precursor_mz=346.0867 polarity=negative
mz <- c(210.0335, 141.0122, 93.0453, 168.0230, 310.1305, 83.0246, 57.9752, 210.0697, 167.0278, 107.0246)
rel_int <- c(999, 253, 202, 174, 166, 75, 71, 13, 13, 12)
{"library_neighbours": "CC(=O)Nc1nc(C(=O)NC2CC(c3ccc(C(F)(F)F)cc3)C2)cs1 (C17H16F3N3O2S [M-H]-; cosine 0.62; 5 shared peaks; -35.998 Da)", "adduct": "[M-H]-", "formula": "C16H17N3O4S", "precursor_ion": "C16H16N3O4S-", "fragments": "210.0335 C8H8N3O2S-, 168.0230 C6H6N3OS-, 141.0122 C5H5N2OS-", "smiles": "COc1ccc2c(c1)OCCN(C(=O)c1csc(NC(C)=O)n1)C2", "instrument": "Orbitrap ID-X", "collision_energy": "30% (normalized)"}
